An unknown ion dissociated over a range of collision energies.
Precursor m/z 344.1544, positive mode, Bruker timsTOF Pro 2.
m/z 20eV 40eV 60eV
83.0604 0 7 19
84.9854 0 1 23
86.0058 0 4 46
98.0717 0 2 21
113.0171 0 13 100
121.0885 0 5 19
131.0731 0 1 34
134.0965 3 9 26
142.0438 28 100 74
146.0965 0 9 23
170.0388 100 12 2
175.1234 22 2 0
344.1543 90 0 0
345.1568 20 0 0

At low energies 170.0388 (C6H8N3OS+) dominates the spectrum; 113.0171 (C4H5N2S+) does so at high energies.
{"adduct": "[M+H]+", "fragments": "175.1234 C11H15N2+, 170.0388 C6H8N3OS+, 146.0965 C10H12N+, 142.0438 C5H8N3S+, 134.0965 C9H12N+, 131.0731 C9H9N+, 121.0885 C8H11N+, 113.0171 C4H5N2S+", "formula": "C17H21N5OS", "smiles": "CCc1nnc(SCC(=O)N(CCC#N)c2cc(C)cc(C)c2)[nH]1"}
